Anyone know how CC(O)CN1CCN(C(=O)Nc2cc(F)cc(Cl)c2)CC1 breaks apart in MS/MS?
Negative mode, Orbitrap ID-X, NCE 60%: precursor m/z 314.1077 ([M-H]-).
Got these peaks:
41.9981 (34), 134.0042 (59), 144.0016 (100), 169.9809 (74)
